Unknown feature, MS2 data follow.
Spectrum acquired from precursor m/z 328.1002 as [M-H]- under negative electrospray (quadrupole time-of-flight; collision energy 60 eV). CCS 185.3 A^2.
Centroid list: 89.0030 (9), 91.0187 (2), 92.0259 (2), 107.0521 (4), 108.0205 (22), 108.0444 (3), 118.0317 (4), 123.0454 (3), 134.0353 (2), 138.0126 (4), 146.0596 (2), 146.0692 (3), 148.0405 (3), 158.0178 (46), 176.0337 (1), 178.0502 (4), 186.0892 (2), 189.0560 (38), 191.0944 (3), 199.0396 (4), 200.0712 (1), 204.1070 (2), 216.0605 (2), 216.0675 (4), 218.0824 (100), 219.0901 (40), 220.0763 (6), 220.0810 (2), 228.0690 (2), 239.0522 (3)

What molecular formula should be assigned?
C15H17F2NO5
Elucidated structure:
c1cc(OC(F)F)c(OC)cc1C(=O)N1CCC(C(=O)O)CC1
